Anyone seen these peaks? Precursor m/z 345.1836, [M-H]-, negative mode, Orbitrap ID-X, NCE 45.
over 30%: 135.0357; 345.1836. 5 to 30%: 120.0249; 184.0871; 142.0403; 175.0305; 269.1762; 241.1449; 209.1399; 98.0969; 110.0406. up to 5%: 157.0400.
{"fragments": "142.0403 C8H4N3-, 110.0406 C6H5FN-, 98.0969 C6H12N-", "formula": "C17H23FN6O", "rdbe": "9", "smiles": "CC(C)CN1CCN(C(=O)c2n[nH]nc2Nc2ccccc2F)CC1"}
